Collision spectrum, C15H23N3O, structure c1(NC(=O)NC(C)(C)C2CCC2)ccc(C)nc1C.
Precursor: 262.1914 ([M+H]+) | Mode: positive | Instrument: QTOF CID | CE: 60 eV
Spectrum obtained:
strong (>30%): 149.0720 [C8H9N2O+] 121.0772 [C7H9N2+] 123.0927 [C7H11N2+] 80.0505 [C5H6N+]
medium (5-30%): 96.0816 [C6H10N+] 81.0575 [C5H7N+] 94.0657 [C6H8N+] 106.0660 [C7H8N+]
